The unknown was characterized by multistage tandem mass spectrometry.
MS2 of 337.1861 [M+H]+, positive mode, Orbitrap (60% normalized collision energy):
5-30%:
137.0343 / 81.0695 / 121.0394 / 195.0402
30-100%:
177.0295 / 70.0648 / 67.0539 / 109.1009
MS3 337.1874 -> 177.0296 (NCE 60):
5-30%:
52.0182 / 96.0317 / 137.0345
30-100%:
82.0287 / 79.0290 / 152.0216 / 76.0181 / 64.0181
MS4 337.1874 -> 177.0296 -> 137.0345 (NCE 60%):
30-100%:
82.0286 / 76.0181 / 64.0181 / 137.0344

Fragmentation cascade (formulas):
C16H25N4O4+ -(C8H20N2O)-> C8H5N2O3+ -(C2O)-> C6H5N2O2+
State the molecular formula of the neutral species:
C16H24N4O4
2D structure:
COc1ncc(NC(=O)NC2CC(C)(C)OC2(C)C)cc1C(N)=O
